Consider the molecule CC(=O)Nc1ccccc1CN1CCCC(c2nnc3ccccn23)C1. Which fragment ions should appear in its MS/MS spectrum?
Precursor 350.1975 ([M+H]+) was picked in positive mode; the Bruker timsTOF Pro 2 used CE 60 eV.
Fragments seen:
77.039 ... 6 / 94.053 ... 7 / 106.066 ... 100 / 132.056 ... 6 / 133.064 ... 11 / 146.072 ... 8
174.103 ... 70 / 203.131 ... 8
